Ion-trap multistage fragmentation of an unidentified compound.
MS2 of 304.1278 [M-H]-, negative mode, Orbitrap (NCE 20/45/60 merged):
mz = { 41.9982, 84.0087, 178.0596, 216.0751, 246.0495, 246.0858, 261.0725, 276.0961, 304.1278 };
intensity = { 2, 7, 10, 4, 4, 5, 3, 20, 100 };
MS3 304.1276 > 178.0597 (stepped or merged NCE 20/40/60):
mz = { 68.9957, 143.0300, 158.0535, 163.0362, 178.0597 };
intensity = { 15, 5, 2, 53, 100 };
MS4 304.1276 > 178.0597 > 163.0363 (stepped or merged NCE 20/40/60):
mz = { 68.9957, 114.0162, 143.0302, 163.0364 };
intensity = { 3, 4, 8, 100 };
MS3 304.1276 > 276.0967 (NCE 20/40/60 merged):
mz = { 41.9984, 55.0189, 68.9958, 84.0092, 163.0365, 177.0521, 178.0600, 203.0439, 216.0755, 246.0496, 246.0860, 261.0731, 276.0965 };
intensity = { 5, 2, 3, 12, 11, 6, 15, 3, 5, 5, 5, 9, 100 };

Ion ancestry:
C13H17F3N3O2- -(C7H10O2)-> C6H7F3N3- -(CH3)-> C5H4F3N3-
C13H17F3N3O2- -(C2H4)-> C11H13F3N3O2-
1. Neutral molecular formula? C13H18F3N3O2
2. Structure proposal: COCC1(C(=O)Nc2c(C)c(C(F)(F)F)nn2C)CCC1
